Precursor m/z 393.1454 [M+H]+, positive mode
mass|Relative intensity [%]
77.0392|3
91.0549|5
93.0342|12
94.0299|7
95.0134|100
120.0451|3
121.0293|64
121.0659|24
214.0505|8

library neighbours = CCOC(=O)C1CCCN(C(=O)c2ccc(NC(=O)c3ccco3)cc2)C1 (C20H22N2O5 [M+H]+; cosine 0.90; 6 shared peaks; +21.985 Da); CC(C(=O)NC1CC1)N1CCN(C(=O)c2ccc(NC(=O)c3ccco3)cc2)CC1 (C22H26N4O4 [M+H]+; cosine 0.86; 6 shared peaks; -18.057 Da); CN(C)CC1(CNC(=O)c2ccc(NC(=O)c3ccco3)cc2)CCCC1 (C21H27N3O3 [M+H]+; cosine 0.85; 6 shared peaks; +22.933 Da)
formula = C22H20N2O5
fragments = 214.0505 C12H8NO3+, 121.0659 C8H9O+, 95.0134 C5H3O2+
smiles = COC(=O)CC(NC(=O)c1ccc(NC(=O)c2ccco2)cc1)c1ccccc1
instrument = Bruker timsTOF Pro 2
collision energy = 60 eV
ccs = 200.3
